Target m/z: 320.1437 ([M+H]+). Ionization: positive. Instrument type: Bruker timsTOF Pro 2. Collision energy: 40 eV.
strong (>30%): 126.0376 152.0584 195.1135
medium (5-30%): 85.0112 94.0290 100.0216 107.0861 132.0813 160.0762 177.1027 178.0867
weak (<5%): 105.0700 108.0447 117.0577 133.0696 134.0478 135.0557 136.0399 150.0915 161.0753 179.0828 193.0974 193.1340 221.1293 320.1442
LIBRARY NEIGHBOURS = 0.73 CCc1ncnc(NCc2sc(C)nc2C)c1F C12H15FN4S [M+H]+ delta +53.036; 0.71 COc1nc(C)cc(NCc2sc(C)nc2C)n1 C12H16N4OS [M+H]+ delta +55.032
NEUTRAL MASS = 319.1354
FORMULA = C16H21N3O2S
FRAGMENTS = 195.1135 C10H15N2O2+; 178.0867 C10H12NO2+; 152.0584 C7H8N2O2+; 126.0376 C6H8NS+; 100.0216 C4H6NS+
SMILES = Cc1ncc(C(C)NC(=O)c2cc(O)nc(CC(C)C)c2)s1
NAME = 2-hydroxy-N-[1-(2-methyl-1,3-thiazol-5-yl)ethyl]-6-(2-methylpropyl)pyridine-4-carboxamide
